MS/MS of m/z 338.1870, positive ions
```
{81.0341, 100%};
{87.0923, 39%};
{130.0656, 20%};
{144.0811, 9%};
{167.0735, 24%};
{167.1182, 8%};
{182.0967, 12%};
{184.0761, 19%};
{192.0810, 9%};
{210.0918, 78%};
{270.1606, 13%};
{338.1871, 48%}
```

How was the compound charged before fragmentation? [M+H]+
MONOISOTOPIC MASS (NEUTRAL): 337.1790
Possible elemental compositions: C12H25ClFN7O (+1.2 ppm), C17H24FN3O3 (-1.3 ppm), C20H23N3O2 (+2.1 ppm), C13H28FN5S2 (+8.0 ppm); 30 CHNOPSFCl formulas within 10 ppm
Which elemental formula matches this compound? C20H23N3O2
Fragment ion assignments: 210.0918 C14H12NO+; 87.0923 C4H11N2+; 81.0341 C5H5O+
Structural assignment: c1ccoc1CN1CCN(C(=O)CCc2c[nH]c3ccccc23)CC1
Instrument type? Bruker timsTOF Pro 2
Collision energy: stepped 20/40/60 eV
CCS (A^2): 175.4
